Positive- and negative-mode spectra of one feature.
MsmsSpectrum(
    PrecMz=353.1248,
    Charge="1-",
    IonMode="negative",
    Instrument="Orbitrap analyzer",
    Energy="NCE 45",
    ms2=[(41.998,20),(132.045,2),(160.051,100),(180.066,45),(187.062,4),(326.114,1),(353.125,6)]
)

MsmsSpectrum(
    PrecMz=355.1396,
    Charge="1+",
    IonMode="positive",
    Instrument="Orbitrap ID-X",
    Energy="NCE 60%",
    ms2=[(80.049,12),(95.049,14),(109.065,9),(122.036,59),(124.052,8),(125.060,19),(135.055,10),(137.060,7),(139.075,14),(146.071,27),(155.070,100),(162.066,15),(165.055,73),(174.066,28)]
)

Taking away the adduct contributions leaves 354.1321 from 353.1248 as [M-H]-, 354.1323 from 355.1396 as [M+H]+.
formula: C18H18N4O4
fragments: from the [M+H]+ precursor, 174.066 C9H8N3O+; 165.055 C9H9O3+; 146.071 C8H8N3+; 125.060 C7H9O2+; 122.036 C7H6O2+
smiles: COc1cc(OC)cc(C(=O)N2CCc3nc4cc[nH]n4c(=O)c3C2)c1
name: 7-(3,5-dimethoxybenzoyl)-5,6,7,8-tetrahydropyrazolo[1,5-a]pyrido[4,3-d]pyrimidin-9(1H)-one
